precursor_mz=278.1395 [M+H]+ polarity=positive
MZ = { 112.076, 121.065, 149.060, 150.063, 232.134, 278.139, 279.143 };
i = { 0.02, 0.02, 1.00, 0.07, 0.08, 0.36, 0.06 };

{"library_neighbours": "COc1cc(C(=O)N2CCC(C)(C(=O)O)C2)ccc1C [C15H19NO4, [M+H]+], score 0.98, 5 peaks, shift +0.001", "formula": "C15H19NO4", "precursor_ion": "C15H20NO4+", "fragments": "232.134 C14H18NO2+; 149.060 C9H9O2+", "smiles": "CCOc1cccc(C(=O)N2CCC(C)(C(=O)O)C2)c1", "instrument": "Bruker timsTOF Pro 2", "collision_energy": "20 eV", "ccs": "165.1"}
